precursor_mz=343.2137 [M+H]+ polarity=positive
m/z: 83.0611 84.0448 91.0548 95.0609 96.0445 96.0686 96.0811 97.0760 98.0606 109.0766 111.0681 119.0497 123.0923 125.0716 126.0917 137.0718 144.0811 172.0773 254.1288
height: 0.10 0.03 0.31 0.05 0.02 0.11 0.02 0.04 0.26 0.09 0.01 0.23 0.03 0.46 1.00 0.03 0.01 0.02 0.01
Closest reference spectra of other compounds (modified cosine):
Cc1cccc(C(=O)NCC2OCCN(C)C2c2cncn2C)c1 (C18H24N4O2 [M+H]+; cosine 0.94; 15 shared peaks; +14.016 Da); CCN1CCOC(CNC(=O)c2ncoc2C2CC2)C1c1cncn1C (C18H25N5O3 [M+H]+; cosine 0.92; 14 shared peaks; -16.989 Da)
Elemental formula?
C19H26N4O2
Fragmentation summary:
126.0917 C7H12NO+, 125.0716 C6H9N2O+, 119.0497 C8H7O+, 98.0606 C5H8NO+, 91.0548 C7H7+
Anyone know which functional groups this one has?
amide, tertiary amine, benzene ring, morpholine, imidazole
Structure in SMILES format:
c1ncn(C)c1C1C(CNC(=O)c2cccc(C)c2)OCCN1CC
Instrument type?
Bruker timsTOF Pro 2
Which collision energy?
60 eV
Collision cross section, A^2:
184.8
